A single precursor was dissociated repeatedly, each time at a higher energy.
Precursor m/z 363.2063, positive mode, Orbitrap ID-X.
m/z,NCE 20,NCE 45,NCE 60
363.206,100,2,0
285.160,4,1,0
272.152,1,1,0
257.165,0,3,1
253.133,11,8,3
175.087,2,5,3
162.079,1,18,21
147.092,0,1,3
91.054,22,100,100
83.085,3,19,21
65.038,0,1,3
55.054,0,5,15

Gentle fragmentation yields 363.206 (C23H27N2O2+) as the main ion, while stronger fragmentation makes 91.054 (C7H7+) the main ion.
{"adduct": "[M+H]+", "fragments": "253.133 C16H17N2O+; 162.079 C9H10N2O+; 91.054 C7H7+; 83.085 C6H11+; 55.054 C4H7+", "formula": "C23H26N2O2", "smiles": "C1(=O)CCc2cc(NC(=O)C3CCCCC3)ccc2N1Cc1ccccc1", "name": "N-(1-benzyl-2-oxo-1,2,3,4-tetrahydroquinolin-6-yl)cyclohexanecarboxamide"}
